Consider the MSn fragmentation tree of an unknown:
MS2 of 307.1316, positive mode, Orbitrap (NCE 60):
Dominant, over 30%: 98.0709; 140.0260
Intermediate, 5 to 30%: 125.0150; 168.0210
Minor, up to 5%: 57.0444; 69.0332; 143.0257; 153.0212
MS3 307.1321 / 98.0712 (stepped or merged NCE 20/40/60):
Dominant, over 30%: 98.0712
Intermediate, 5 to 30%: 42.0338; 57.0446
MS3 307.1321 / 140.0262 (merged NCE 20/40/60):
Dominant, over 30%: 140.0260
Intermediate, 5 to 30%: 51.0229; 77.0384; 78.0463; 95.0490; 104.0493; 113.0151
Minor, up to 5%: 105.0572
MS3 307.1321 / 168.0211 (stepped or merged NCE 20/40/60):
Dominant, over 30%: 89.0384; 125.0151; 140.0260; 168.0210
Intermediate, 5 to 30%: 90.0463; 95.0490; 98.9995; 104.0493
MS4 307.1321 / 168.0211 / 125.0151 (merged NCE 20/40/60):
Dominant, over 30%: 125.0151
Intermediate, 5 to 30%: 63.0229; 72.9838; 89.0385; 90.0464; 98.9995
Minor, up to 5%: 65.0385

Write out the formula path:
C15H20ClN4O+, minus C11H12ClNO gives C4H8N3+
C15H20ClN4O+, minus C8H13N3O gives C7H7ClN+
C15H20ClN4O+, minus C7H13N3 gives C8H7ClNO+, minus CHNO gives C7H6Cl+
1. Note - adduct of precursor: [M+H]+
2. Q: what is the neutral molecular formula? C15H19ClN4O
3. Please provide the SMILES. C(=O)(CC(C)n1nc(C)nc1C)Nc1cc(Cl)ccc1C
